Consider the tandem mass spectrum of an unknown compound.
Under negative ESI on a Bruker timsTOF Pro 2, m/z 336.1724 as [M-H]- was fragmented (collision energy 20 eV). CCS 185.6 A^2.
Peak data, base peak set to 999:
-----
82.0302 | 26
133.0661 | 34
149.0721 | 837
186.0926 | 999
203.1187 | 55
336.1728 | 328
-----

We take [M-H]-, so the intact neutral weighs 336.1724 + 1.0073 = 337.1797 Da.
29 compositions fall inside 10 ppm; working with C20H23N3O2 (+1.9 ppm; RDBE 11).
Proposed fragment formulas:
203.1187 C12H15N2O-, loss of C8H7NO
186.0926 C12H12NO-, loss of C8H10N2O
149.0721 C8H9N2O-, loss of C12H13NO
133.0661 C9H9O-, loss of C11H13N3O
Observed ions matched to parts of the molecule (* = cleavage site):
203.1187 *NC(Cc1ccccc1)C(=O)NC1CC1
186.0926 *C(Cc1ccccc1)C(=O)NC1CC1
149.0721 *NC(=O)CCc1ccncc1
133.0661 *C(=O)C(*)Cc1ccccc1
Final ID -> O=C(CCc1ccncc1)NC(Cc1ccccc1)C(=O)NC1CC1 | C20H23N3O2
